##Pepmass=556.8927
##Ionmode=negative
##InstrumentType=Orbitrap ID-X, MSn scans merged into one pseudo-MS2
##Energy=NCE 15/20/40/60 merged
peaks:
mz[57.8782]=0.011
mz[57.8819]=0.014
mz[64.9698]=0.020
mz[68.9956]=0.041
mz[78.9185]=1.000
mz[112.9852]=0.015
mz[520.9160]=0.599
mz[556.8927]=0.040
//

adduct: [M+Cl]-
formula: C20H16Br2N2O3S
fragments: 520.9160 C20H15Br2N2O3S-; 78.9185 Br-
neutral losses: ClH (hydrogen chloride) to 520.9160
diagnostic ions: 78.9185 = bromide
groups: amide; sulfonamide; benzene ring; aryl bromide
smiles: O=C(Nc1ccc(Br)cc1)c1ccc(Br)c(S(=O)(=O)NCc2ccccc2)c1
name: RS-1
